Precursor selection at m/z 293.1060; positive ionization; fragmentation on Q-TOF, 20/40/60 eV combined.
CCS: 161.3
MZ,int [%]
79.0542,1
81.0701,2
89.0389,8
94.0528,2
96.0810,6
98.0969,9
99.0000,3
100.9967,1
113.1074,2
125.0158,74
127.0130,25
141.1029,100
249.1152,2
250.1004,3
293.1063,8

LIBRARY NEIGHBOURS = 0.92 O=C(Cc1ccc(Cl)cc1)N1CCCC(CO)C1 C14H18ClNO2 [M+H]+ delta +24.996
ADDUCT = [M+H-NH3]+
NEUTRAL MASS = 309.1244
FORMULA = C15H20ClN3O2
NAME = ({1-[2-(2-chlorophenyl)acetyl]piperidin-2-yl}methyl)urea
SMILES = NC(=O)NCC1CCCCN1C(=O)Cc1ccccc1Cl
